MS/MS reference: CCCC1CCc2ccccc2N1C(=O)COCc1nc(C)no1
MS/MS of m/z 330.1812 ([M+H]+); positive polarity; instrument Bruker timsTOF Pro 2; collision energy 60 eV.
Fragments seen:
mz = { 97.0399, 118.0656, 91.0543, 144.0813, 130.0657, 106.0653, 132.0813, 145.0888, 117.0575, 131.0728, 120.0810, 69.0450, 146.0967, 67.0419, 116.0499, 160.1127, 188.1440, 146.0607, 158.0975, 77.0389 };
int = { 1.00, 0.88, 0.61, 0.54, 0.51, 0.50, 0.50, 0.41, 0.29, 0.28, 0.25, 0.22, 0.19, 0.19, 0.18, 0.15, 0.11, 0.09, 0.08, 0.08 };
ion = ["C4H5N2O+", "C8H8N+", "C7H7+", "C10H10N+", "C9H8N+", "C7H8N+", "C9H10N+", "C10H11N+", "C8H7N+", "C9H9N+", "C8H10N+", "C3H5N2+", "C10H12N+", "C4H5N+", "C8H6N+", "C11H14N+", "C13H18N+", "C9H8NO+", "C11H12N+", "C6H5+"]
